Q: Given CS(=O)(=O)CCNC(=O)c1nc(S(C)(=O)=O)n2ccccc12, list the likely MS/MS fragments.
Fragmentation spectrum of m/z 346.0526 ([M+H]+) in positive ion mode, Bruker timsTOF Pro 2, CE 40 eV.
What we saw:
ions = {104.037: 5, 117.045: (2, "C7H5N2+"), 144.033: 6, 145.040: (11, "C8H5N2O+"), 223.018: (100, "C9H7N2O3S+"), 225.015: 6}
